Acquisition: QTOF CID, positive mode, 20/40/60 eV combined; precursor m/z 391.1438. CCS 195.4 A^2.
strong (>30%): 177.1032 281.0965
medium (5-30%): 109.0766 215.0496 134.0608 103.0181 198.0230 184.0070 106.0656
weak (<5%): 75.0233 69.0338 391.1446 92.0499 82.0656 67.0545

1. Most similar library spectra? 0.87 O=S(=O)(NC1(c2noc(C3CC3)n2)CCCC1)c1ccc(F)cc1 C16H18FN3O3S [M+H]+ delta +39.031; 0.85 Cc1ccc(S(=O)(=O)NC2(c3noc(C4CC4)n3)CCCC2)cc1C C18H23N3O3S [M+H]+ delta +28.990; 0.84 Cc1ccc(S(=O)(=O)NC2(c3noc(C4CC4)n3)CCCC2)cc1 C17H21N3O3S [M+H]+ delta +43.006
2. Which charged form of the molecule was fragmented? [M+H]+
3. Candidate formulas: C26H18N2O2 (-0.8 ppm), C18H22N4O4S (+0.9 ppm), C19H23F4O2P (-1.7 ppm), C12H27ClN4O6S (+6.5 ppm); 137 CHNOPSFCl formulas within 10 ppm
4. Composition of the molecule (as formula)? C18H22N4O4S
5. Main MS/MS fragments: 281.0965 C13H17N2O3S+; 177.1032 C10H13N2O+; 109.0766 C6H9N2+
6. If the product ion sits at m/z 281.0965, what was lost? C5H6N2O
7. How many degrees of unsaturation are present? 10
8. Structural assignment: c1(C(=O)NC)ccc(S(=O)(=O)NC2(c3noc(C4CC4)n3)CCCC2)cc1
